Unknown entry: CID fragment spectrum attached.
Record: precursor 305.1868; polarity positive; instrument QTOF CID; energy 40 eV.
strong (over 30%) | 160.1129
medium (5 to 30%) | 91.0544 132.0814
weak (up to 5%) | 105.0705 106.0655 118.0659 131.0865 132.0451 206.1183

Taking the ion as [M+H]+, the neutral mass is 305.1868 - 1.0073 = 304.1795 Da.
Tolerance 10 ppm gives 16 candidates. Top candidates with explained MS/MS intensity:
C17H24N2O3 +2.7 ppm, 100%
C15H21FN6 -5.4 ppm, 96%
C10H21FN8O2 +7.8 ppm, 86%
C17H24N2O3 accounts for m/z 206.1183 as C12H16NO2+, something the runner-up C15H21FN6 cannot do.
The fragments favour C17H24N2O3 (+2.7 ppm; RDBE 7).
Key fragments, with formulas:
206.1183 C12H16NO2+, loss of C5H9NO
160.1129 C11H14N+, loss of C6H11NO3
132.0814 C9H10N+, loss of C8H15NO3
106.0655 C7H8N+, loss of C10H17NO3
91.0544 C7H7+, loss of C10H18N2O3; benzyl/tropylium
Fragment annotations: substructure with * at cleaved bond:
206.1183 *C(=O)CC(C)NC(=O)C(*)c1ccccc1
160.1129 *C(c1ccccc1)N1CCCC1
91.0544 *C(*)c1ccccc1
With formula C17H24N2O3, the structure that explains the spectrum is COC(=O)CC(C)NC(=O)C(c1ccccc1)N1CCCC1.
